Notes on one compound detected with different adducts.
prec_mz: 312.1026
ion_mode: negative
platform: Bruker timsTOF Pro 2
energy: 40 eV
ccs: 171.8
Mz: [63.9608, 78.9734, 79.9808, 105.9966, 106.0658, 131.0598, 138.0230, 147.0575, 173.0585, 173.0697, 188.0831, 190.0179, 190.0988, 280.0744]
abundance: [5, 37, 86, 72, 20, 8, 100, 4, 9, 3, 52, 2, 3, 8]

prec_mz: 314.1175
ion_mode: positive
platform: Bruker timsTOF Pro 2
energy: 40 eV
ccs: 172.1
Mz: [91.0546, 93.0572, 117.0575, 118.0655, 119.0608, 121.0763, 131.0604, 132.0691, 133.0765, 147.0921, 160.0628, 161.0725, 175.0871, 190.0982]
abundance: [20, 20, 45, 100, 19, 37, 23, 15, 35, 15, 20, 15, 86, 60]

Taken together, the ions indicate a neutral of 313.1099 from 312.1026 as [M-H]-; 313.1102 from 314.1175 as [M+H]+.
Q: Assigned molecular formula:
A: C13H19N3O4S
Q: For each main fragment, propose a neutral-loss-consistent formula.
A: from the [M-H]- precursor, 188.0831 C10H10N3O-; 138.0230 C3H8NO3S-; 105.9966 C2H4NO2S-; 79.9808 H2NO2S-; 78.9734 HNO2S-
Q: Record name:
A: rac-2-methoxy-N-[(2R,3S)-1-methyl-5-oxo-2-(pyridin-3-yl)pyrrolidin-3-yl]ethane-1-sulfonamide
Q: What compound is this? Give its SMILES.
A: COCCS(=O)(=O)NC1CC(=O)N(C)C1c1cccnc1
